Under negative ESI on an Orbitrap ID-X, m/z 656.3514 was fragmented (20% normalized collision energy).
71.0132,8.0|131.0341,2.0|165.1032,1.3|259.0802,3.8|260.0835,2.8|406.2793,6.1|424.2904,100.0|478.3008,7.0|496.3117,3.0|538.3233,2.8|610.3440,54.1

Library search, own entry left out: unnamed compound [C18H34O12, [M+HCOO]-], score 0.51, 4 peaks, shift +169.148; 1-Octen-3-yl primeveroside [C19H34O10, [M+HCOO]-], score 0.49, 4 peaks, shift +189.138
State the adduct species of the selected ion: [M+HCOO]-
Monoisotopic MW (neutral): 611.3530
Elemental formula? C29H49N5O9
Chemical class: Peptidomimetics / Depsipeptides
Which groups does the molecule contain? lactone; lactam; alcohol; pyrrolidine
Resolved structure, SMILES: CCC(C)C1NC(=O)C2CCCN2C(=O)C(CC(O)CO)OC(=O)CCNC(=O)C(C)N(C)C(=O)C(C(C)C)N(C)C1=O
Name: Destruxin Ed1
Most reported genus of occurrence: Metarhizium
